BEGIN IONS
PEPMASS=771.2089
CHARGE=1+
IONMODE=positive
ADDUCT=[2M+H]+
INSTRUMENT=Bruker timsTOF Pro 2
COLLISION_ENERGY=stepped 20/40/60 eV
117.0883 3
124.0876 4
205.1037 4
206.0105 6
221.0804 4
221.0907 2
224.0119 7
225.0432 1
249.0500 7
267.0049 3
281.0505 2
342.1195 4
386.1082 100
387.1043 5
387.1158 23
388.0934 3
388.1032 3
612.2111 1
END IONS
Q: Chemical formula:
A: C18H16FN5O2S
Q: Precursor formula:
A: C36H33F2N10O4S2+
Q: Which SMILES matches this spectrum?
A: Cn1cc(N2CCN(C(=O)c3csc(-c4ccc(F)cc4)n3)CC2=O)cn1
